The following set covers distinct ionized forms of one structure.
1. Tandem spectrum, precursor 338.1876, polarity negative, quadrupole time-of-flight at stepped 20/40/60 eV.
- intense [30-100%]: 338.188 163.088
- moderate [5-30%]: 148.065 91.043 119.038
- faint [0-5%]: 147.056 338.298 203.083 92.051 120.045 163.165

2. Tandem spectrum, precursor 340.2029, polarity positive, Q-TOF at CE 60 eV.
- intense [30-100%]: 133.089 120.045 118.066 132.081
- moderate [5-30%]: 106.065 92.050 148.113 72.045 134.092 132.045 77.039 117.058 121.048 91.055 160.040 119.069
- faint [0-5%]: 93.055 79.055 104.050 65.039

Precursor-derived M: 339.1949 from 338.1876 as [M-H]-; 339.1956 from 340.2029 as [M+H]+.
Formula: C20H25N3O2
Fragments: from the [M-H]- precursor, 163.088 C9H11N2O-, 148.065 C8H8N2O-, 147.056 C8H7N2O-, 119.038 C7H5NO-, 91.043 C6H5N-
Smiles: CC(C)c1ccccc1NCC(=O)Nc1ccc(C(=O)N(C)C)cc1
